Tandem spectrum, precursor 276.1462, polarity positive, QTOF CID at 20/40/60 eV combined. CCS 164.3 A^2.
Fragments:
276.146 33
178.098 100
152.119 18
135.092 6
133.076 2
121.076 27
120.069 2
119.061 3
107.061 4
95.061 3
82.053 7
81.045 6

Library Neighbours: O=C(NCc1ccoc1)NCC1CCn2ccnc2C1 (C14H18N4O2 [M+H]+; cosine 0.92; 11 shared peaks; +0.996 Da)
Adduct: [M+H]+
Candidate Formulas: C10H18FN5O3 (-1.6 ppm), C13H17N5O2 (+2.5 ppm), C11H22N3O3P (-3.5 ppm); 12 CHNOPSFCl formulas within 10 ppm
Formula: C13H17N5O2
Precursor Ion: C13H18N5O2+
Fragments: 178.098 C9H12N3O+, 152.119 C8H14N3+, 135.092 C8H11N2+, 121.076 C7H9N2+, 119.061 C7H7N2+, 107.061 C6H7N2+, 82.053 C4H6N2+, 81.045 C4H5N2+
Rdbe: 8
Smiles: Cc1conc1NC(=O)NCC1CCc2nccn2C1
Name: 1-({5H,6H,7H,8H-imidazo[1,2-a]pyridin-6-yl}methyl)-3-(4-methyl-1,2-oxazol-3-yl)urea
